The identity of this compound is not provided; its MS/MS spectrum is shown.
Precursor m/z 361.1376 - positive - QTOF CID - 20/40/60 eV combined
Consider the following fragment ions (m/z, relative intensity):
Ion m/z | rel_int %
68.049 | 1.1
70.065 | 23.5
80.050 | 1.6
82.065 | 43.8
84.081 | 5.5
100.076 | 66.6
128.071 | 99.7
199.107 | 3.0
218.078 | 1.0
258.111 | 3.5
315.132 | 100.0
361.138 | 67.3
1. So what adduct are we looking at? [M+H]+
2. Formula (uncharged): C16H19F3N2O4
3. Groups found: carboxylic acid; amide; tertiary amine; benzene ring; pyrrolidine; trifluoromethyl
4. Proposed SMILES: O=C(CN1CCCC1C(=O)O)NCCOc1ccc(C(F)(F)F)cc1
